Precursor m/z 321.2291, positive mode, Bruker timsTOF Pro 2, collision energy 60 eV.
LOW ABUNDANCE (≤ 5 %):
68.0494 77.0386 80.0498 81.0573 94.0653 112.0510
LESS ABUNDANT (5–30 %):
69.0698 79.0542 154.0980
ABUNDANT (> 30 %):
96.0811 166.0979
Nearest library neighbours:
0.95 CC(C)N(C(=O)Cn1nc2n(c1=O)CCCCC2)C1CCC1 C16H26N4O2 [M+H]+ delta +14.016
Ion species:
[M+H]+
Which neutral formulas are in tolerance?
C17H28N4O2 (+1.9 ppm), C16H33ClN2O2 (-3.8 ppm), C16H32O6 (+6.0 ppm), C15H27F3N4 (+9.5 ppm); 12 CHNOPSFCl formulas within 10 ppm
Which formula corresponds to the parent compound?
C17H28N4O2
Precursor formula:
C17H29N4O2+
Which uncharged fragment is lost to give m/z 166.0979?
C9H17NO
Molecular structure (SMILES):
CC(C)C(C)N(C(=O)Cn1nc2n(c1=O)CCCCC2)C1CC1
